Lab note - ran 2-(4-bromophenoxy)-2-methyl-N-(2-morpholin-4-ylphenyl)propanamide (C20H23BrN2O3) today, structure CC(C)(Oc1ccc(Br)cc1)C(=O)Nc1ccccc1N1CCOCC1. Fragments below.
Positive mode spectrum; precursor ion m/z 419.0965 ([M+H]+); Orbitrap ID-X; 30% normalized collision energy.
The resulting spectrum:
**major (above 30% of base peak)** 205.1337, 219.1493, 247.1441, 248.1519
**moderate (5-30%)** 119.0605, 159.0917, 177.1024, 178.1102, 189.1024, 212.9912, 230.1415, 419.0965
